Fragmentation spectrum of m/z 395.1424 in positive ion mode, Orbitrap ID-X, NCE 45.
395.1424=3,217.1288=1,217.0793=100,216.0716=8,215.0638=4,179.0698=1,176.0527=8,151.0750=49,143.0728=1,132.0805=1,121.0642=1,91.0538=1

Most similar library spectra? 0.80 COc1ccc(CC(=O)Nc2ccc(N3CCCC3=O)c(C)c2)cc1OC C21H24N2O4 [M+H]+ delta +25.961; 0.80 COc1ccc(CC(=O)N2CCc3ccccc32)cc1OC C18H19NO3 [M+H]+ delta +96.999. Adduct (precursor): [M+H]+. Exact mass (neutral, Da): 394.1351. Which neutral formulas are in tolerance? C22H22N2O3S (0.0 ppm), C12H27ClN2O10 (-0.8 ppm), C16H24ClF5O3 (+4.3 ppm); 77 CHNOPSFCl formulas within 5 ppm. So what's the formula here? C22H22N2O3S. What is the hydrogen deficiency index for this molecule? 13. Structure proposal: COc1cc(CC(=O)N2CCc3cc(-c4csc(C)n4)ccc32)cc(OC)c1. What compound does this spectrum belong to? 2-(3,5-DIMETHOXYPHENYL)-1-[5-(2-METHYL-1,3-THIAZOL-4-YL)-2,3-DIHYDRO-1H-INDOL-1-YL]ETHAN-1-ONE.
